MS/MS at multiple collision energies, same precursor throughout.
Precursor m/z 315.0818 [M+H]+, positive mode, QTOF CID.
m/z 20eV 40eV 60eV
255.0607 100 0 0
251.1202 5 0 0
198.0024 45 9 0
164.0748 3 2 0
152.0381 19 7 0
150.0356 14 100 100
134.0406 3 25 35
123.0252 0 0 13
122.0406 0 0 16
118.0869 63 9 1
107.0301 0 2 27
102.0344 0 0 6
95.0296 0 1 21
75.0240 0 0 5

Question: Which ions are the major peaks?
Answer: 255.0607 C11H12FN2O2S+, 198.0024 C8H5FNO2S+, 152.0381 C4H10NO3S+, 134.0406 C8H5FN+, 118.0869 C5H12NO2+
Question: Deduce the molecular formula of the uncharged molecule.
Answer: C13H15FN2O4S
Question: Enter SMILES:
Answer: COC(=O)C(C)N(C)S(=O)(=O)c1c[nH]c2cccc(F)c12
